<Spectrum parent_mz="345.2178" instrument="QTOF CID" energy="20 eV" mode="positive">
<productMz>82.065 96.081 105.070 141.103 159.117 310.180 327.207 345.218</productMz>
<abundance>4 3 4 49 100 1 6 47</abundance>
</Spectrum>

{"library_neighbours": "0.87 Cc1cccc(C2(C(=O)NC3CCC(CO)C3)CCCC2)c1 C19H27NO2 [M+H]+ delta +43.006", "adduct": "[M+H]+", "candidate_formulas": "C20H28N2O3 (+1.5 ppm), C18H30F2N2S (+2.2 ppm), C15H26F2N6O (-9.0 ppm), C16H24N8O (+9.3 ppm), C17H29F5O (-9.7 ppm); 27 CHNOPSFCl formulas within 10 ppm", "formula": "C20H28N2O3", "rdbe": "8", "groups": "amide; alcohol; benzene ring; piperidine", "smiles": "Cc1ccccc1C1(C(=O)N2CCCC(O)(CC(N)=O)C2)CCCC1", "name": "2-{3-hydroxy-1-[1-(2-methylphenyl)cyclopentanecarbonyl]piperidin-3-yl}acetamide"}
